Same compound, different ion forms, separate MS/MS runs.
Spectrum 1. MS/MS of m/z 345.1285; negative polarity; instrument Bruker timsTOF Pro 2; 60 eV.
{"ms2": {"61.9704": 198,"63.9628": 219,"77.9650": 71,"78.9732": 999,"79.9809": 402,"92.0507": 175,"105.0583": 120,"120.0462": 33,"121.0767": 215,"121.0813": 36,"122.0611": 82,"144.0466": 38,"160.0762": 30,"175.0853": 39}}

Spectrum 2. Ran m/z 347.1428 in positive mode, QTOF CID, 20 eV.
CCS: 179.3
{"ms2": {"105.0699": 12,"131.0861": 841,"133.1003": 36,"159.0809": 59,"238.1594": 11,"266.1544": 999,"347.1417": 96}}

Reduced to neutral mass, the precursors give 346.1358 from 345.1285 as [M-H]-, 346.1355 from 347.1428 as [M+H]+.
Question: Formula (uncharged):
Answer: C18H22N2O3S
Question: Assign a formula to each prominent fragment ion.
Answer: from the [M+H]+ precursor, 266.1544 C18H20NO+, 159.0809 C11H11O+, 133.1003 C10H13+, 131.0861 C10H11+
Question: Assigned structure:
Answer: Cc1ccc(CC(C)C(=O)Nc2cccc(CS(N)(=O)=O)c2)cc1
